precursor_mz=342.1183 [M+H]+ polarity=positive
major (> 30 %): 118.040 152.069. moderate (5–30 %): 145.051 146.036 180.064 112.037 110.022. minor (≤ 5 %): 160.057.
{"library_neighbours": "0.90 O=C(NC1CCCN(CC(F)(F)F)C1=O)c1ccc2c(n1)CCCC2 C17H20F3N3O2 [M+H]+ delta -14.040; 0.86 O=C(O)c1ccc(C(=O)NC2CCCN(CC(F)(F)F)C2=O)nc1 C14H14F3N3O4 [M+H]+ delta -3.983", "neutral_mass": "341.1100", "formula": "C14H14F3N5O2", "fragments": "152.069 C6H9F3N+; 145.051 C7H5N4+; 118.040 C6H4N3+", "smiles": "O=C(NC1CCCN(CC(F)(F)F)C1=O)c1ccc2nc[nH]c2n1", "instrument": "Bruker timsTOF Pro 2", "collision_energy": "40 eV", "ccs": "174.9"}
